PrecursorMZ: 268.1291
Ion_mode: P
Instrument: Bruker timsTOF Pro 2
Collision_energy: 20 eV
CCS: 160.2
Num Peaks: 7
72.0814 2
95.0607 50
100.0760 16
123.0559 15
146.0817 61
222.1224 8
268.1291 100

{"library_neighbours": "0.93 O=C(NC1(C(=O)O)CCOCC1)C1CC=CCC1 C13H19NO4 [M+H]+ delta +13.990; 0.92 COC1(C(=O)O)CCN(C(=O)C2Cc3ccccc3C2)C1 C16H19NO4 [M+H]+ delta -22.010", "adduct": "[M+H]+", "formula": "C12H17N3O4", "fragments": "222.1224 C11H16N3O2+, 146.0817 C6H12NO3+, 123.0559 C6H7N2O+, 100.0760 C5H10NO+, 95.0607 C5H7N2+", "smiles": "CC1CN(C(=O)Cc2cnn(C)c2)CC(C(=O)O)O1"}
